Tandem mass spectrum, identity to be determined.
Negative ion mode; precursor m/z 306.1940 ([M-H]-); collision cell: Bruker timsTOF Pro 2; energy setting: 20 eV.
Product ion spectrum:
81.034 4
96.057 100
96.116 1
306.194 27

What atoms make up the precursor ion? C15H24N5O2-. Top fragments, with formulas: 96.057 C4H6N3-; 81.034 C5H5O-. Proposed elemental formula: C15H25N5O2. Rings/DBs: 6. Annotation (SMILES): CC(C)CC(=O)N1CCC(NC(=O)Nc2ccnn2C)CC1.
